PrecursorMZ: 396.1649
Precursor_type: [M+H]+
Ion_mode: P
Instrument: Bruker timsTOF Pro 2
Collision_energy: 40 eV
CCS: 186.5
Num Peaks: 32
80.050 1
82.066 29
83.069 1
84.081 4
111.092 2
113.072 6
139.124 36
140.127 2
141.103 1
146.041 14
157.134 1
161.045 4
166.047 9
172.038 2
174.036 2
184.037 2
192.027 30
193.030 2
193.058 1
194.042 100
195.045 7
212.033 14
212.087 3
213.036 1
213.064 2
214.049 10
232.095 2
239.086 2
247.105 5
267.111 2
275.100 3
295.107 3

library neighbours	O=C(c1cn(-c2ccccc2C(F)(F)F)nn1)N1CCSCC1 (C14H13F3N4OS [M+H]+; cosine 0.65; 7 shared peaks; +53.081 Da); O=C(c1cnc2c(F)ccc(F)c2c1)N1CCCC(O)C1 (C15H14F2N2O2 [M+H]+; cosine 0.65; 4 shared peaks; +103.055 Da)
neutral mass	395.1569
formula	C18H20F3N5O2
diagnostic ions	84.081 = tetrahydropyridinium (piperidine type)
groups	amide; benzene ring; piperidine; trifluoromethyl
smiles	CC(=O)N(C)C1CCN(C(=O)c2cn(-c3ccccc3C(F)(F)F)nn2)CC1
